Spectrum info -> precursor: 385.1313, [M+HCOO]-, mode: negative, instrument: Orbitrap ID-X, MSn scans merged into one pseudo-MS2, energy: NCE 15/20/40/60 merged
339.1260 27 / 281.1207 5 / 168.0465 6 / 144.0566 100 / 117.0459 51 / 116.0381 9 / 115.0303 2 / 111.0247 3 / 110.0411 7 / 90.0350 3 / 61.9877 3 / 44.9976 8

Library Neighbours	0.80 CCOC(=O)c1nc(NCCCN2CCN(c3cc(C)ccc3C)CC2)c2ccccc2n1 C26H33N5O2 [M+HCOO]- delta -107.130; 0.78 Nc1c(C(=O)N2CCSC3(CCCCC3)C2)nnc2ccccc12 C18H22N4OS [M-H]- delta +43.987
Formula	C18H17FN4O2
Fragments	339.1260 C18H16FN4O2-, 168.0465 C8H7FNO2-, 144.0566 C8H6N3-
Smiles	n1ccc(-c2cnn(CCNC(=O)COc3ccc(F)cc3)c2)cc1
